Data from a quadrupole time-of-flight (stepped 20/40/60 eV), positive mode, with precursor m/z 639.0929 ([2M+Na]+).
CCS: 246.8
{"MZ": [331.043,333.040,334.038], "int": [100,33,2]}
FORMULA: C15H11ClF2N2O
